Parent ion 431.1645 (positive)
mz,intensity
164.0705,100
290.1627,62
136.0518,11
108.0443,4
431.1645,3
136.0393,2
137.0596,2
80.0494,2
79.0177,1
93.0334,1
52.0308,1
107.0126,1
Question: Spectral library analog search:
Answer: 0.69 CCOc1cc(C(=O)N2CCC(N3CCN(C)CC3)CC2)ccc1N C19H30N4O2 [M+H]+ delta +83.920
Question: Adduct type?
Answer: [M+H]+
Question: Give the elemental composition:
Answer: C22H26N2O5S
Question: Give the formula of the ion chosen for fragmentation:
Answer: C22H27N2O5S+
Question: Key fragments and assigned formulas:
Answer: 290.1627 C16H22N2O3+; 164.0705 C9H10NO2+; 136.0518 C8H8O2+
Question: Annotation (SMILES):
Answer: O=C(CN(c1ccc2c(c1)OCCO2)S(=O)(=O)c1ccccc1)N1CCCCCC1
Question: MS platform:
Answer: Orbitrap ID-X, MSn scans merged into one pseudo-MS2
Question: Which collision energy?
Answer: merged NCE 15/20/40/60
